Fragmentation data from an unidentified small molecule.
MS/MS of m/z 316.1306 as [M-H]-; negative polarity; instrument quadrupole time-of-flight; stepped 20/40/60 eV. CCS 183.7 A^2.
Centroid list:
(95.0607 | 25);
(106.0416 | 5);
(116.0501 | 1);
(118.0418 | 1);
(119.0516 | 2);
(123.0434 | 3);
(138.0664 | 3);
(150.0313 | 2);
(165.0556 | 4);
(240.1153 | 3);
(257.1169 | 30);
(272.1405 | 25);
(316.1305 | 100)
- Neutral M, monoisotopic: 317.1376
- what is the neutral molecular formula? C16H19N3O4
- Structural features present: carboxylic acid; amide; methoxy; benzene ring; pyrazole
- Compound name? 4-{2-[(1,3-dimethyl-1H-pyrazol-5-yl)formamido]ethyl}-3-methoxybenzoic acid
- Structural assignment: COc1cc(C(=O)O)ccc1CCNC(=O)c1cc(C)nn1C
